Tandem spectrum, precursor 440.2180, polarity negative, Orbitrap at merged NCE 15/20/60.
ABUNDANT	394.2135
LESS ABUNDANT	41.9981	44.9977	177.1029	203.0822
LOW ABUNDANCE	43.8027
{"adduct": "[M+HCOO]-", "candidate_formulas": "C18H29F4N3O2 (+0.5 ppm), C21H31F2N3S (-2.2 ppm), C23H29N3O3 (-2.8 ppm), C20H39Cl2NS (+4.5 ppm), C16H29N9OS (-4.5 ppm); 28 CHNOPSFCl formulas within 5 ppm", "formula": "C23H29N3O3", "precursor_ion": "C24H30N3O5-", "diagnostic_ions": "41.9981 = cyanate", "smiles": "CC(NC(=O)C(c1ccccc1)N1CCC(O)CC1)C(=O)NCc1ccccc1"}
